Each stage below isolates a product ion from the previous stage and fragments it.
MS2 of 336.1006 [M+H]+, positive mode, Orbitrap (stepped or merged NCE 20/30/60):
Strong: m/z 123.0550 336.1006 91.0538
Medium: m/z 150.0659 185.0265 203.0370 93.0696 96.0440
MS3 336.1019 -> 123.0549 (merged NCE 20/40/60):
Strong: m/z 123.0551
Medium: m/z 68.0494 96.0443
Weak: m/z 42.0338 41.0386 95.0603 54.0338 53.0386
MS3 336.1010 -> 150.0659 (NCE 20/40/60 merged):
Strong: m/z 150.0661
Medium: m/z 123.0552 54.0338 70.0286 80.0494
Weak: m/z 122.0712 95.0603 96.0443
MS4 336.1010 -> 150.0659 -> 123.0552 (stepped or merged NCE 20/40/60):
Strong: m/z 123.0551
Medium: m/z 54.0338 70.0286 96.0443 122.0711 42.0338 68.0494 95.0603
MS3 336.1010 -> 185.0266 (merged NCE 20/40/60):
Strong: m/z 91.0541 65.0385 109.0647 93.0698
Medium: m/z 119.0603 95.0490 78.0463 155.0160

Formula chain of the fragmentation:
C15H18N3O4S+ -(C9H11NO3S)-> C6H7N2O+
C15H18N3O4S+ -(C8H10O3S)-> C7H8N3O+ -(CHN)-> C6H7N2O+
C15H18N3O4S+ -(C7H9N3O)-> C8H9O3S+
formula: C15H17N3O4S
smiles: COc1ccc(C)cc1S(=O)(=O)N1CCc2nc[nH]c(=O)c2C1
